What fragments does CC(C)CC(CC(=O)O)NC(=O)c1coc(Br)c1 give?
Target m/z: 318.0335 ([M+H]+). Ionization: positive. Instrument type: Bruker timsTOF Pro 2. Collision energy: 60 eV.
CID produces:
172.923(1.00) (C5H2BrO2+)
116.934(0.86) (C3H2Br+)
144.929(0.47) (C4H2BrO+)
CCS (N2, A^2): 165.2
